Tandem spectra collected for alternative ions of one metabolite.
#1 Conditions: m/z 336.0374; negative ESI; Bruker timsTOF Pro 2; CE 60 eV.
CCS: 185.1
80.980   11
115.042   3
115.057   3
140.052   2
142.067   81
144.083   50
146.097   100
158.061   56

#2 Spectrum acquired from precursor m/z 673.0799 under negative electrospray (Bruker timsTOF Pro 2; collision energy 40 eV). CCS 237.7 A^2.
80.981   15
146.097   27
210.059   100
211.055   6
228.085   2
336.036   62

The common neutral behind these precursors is 337.0447 from 336.0374 as [M-H]-, 337.0436 from 673.0799 as [2M-H]-.
- Top-ranked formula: C15H15NO4S2
- Interpreted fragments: from the [2M-H]- precursor, 336.036 C15H14NO4S2-, 210.059 C10H12NO2S-, 146.097 C10H12N-, 80.981 C4HS-
- Propose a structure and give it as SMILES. Cc1ccc2c(c1)CCCN2S(=O)(=O)c1cc(C(=O)O)cs1
